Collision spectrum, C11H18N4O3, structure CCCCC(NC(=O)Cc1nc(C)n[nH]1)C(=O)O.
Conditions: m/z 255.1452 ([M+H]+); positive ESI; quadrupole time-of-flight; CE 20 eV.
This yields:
mz,intensity
86.0973,29
96.0562,19
124.0511,44
132.1025,4
142.0618,6
191.1300,5
209.1406,100
255.1459,11
CCS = 166.0
